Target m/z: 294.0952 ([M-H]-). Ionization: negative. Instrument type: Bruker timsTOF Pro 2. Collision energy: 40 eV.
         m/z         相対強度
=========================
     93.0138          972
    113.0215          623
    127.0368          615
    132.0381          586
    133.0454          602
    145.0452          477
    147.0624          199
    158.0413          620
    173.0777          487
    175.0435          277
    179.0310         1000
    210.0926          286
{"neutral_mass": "295.1020", "precursor_ion": "C15H14F2NO3-", "fragments": "210.0926 C14H12NO-; 179.0310 C10H5F2O-; 145.0452 C10H6F-; 133.0454 C9H6F-; 132.0381 C9H5F-; 127.0368 C7H5F2-; 113.0215 C6H3F2-; 93.0138 C6H2F-", "formula": "C15H15F2NO3", "rdbe": "8", "groups": "carboxylic acid; amide; benzene ring; aryl fluoride", "smiles": "c1(C2CC2C(=O)N(CC(=O)O)C2CC2)cc(F)ccc1F"}
